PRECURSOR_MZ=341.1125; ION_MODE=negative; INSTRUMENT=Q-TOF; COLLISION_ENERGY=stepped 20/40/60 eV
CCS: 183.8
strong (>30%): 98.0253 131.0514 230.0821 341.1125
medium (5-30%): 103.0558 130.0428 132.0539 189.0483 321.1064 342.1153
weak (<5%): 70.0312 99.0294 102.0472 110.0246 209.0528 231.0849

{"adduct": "[M-H]-", "precursor_ion": "C16H16F3N2O3-", "formula": "C16H17F3N2O3", "rdbe": "8", "smiles": "O=C(NC1CCc2c(O)cccc21)C1CC(=O)N(CC(F)(F)F)C1"}
